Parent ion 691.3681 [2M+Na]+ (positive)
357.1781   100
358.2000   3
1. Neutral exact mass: 334.1893
2. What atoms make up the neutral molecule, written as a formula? C18H26N2O4
3. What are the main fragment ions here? 357.1781 C18H26N2NaO4+
4. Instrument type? Bruker timsTOF Pro 2
5. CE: stepped 20/40/60 eV
6. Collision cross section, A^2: 262.8
